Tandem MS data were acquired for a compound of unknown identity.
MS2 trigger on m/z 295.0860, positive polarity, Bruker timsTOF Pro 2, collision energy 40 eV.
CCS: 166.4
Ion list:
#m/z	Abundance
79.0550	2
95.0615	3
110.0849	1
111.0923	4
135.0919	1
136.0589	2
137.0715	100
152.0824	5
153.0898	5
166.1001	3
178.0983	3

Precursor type [M+H]+; M(neutral) = 295.0860 - 1.0073 = 294.0787 Da.
Formula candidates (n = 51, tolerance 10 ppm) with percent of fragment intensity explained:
C12H14N4O3S +0.2 ppm, 100%
C9H12F2N4O5 +3.9 ppm, 100%
C13H15N2O4P +6.1 ppm, 100%
Equal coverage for C12H14N4O3S and C9H12F2N4O5 in the MS/MS; the formula we report is C12H14N4O3S (+0.2 ppm, RDBE 8).
Annotated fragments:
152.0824 C7H10N3O+, loss of C5H5NO2S
137.0715 C7H9N2O+, loss of C5H6N2O2S
111.0923 C6H11N2+, loss of C6H4N2O3S
Fragment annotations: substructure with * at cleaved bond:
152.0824 *NC(=O)c1c(C)nn(C)c1C
137.0715 *C(=O)c1c(C)nn(C)c1C
111.0923 *c1c(C)nn(C)c1C
The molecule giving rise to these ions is Cc1c(C(=O)NCc2nc(C(=O)O)cs2)c(C)nn1C (C12H14N4O3S).
